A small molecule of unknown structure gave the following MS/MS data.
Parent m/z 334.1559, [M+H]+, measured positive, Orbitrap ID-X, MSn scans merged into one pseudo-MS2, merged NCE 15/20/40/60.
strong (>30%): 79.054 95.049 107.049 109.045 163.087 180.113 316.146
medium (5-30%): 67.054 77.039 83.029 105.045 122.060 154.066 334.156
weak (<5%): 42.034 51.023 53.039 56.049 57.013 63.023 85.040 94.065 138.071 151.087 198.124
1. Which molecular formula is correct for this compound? C17H20FN3O3
2. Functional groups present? amide, alcohol, benzene ring, aryl fluoride
3. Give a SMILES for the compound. Cc1noc(C2CC(O)C(CNC(=O)Cc3ccc(F)cc3)C2)n1
